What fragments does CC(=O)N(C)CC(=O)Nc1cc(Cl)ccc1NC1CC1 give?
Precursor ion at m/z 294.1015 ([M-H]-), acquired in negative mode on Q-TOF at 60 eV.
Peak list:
peak_mz: 179.0379 151.0071 164.0145 115.0301 143.0616 171.0536
Rel. Int.: 100 97 74 36 19 2
ann: [C9H8ClN2-] [C7H4ClN2-] - [C7H3N2-] [C9H7N2-] -
CCS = 181.1
